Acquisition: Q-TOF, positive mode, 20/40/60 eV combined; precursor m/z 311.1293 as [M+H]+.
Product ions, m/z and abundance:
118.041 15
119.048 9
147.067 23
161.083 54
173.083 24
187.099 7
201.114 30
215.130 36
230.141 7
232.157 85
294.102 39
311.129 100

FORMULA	C12H18N6O2S
SMILES	NS(=O)(=O)NCC1CCCN(c2ncnc3[nH]ccc23)C1
